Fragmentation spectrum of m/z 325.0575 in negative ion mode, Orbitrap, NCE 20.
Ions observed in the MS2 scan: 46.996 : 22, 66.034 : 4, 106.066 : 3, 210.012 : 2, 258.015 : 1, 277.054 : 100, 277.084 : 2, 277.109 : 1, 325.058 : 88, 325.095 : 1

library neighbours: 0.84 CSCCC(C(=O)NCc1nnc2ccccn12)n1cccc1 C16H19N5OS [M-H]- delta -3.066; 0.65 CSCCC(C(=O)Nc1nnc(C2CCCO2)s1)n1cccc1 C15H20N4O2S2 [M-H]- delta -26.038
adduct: [M-H]-
neutral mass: 326.0656
candidate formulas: C21H8F2N2 (-2.4 ppm), C15H16ClFN2OS (-2.5 ppm), C15H13ClF2N2O2 (+4.3 ppm), C17H20Cl2S (-4.6 ppm); 46 CHNOPSFCl formulas within 5 ppm
formula: C15H16ClFN2OS
groups: amide, thioether, benzene ring, aryl fluoride, aryl chloride
smiles: CSCCC(C(=O)Nc1ccc(F)c(Cl)c1)n1cccc1
